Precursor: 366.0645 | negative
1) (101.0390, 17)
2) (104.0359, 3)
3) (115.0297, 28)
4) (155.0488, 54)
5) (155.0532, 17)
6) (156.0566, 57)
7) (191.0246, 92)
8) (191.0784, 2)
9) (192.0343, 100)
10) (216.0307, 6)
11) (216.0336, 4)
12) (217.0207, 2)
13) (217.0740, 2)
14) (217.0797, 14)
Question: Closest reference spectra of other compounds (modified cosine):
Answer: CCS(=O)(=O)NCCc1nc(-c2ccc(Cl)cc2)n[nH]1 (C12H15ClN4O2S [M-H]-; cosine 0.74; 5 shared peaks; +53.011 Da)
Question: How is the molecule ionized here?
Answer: [M-H]-
Question: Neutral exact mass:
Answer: 367.0724
Question: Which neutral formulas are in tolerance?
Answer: C19H14ClN3O3 (-1.6 ppm), C10H16ClFN7O3P (-1.9 ppm), C18H19Cl2NO3 (-6.6 ppm); 131 CHNOPSFCl formulas within 10 ppm
Question: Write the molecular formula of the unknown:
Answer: C19H14ClN3O3
Question: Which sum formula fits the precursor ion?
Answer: C19H13ClN3O3-
Question: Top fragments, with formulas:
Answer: 216.0336 C11H7ClN3-; 192.0343 C9H7ClN3-; 156.0566 C9H6N3-; 101.0390 C8H5-
Question: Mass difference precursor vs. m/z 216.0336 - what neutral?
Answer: C8H6O3
Question: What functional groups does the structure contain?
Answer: lactone; amide; benzene ring; pyrazole; aryl chloride
Question: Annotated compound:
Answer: N-[4-chloro-2-(1H-pyrazol-1-yl)phenyl]-1-oxo-3,4-dihydro-1H-2-benzopyran-3-carboxamide
Question: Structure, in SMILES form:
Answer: O=C1OC(C(=O)Nc2ccc(Cl)cc2-n2cccn2)Cc2ccccc21
Question: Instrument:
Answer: Bruker timsTOF Pro 2
Question: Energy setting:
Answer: 60 eV
Question: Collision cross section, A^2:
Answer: 187.2
